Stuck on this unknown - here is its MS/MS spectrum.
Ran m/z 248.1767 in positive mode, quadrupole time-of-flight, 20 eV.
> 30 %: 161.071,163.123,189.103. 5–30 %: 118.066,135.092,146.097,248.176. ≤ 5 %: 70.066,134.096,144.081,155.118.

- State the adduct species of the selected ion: [M+H]+
- Formula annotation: C14H21N3O
- Structure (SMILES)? c1cccc(NC2CCN(C(=O)NCCC)C2)c1
